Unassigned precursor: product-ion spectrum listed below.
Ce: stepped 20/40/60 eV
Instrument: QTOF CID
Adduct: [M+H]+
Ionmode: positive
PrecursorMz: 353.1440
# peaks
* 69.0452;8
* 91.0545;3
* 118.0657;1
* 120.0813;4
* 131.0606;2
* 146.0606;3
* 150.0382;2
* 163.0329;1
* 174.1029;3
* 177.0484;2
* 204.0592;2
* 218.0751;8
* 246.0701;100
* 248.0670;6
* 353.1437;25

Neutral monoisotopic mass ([M+H]+): 353.1440 - 1.0073 = 352.1367 Da
Accurate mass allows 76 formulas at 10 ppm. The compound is C19H20N4OS (+2.7 ppm, 12 rings plus double bonds).
Peak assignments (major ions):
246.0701 C12H12N3OS+, loss of C7H9N
218.0751 C11H12N3S+, loss of C8H9NO
120.0813 C8H10N+, loss of C11H11N3OS
91.0545 C7H7+, loss of C12H14N4OS
Which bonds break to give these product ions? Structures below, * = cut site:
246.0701 *C(=O)CSc1nnc(C)n1-c1cccc(C)c1
218.0751 *CSc1nnc(C)n1-c1cccc(C)c1
91.0545 *c1cccc(C)c1
Answer: C19H20N4OS, Cc1cccc(-n2c(C)nnc2SCC(=O)N(C)c2ccccc2)c1
